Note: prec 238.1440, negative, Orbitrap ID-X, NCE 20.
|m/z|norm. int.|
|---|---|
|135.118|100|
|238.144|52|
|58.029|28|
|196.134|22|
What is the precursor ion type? [M-H]-. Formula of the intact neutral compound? C13H21NO3. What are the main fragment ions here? 196.134 C11H18NO2-, 135.118 C10H15-, 58.029 C2H4NO-. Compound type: Organic acids and derivatives > Carboxylic acids and derivatives > Amino acids, peptides, and analogues. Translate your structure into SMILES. CCCC=CC=CCC(CC(=O)O)NC(C)=O. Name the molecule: (5E,7E)-3-acetamidoundeca-5,7-dienoic acid.
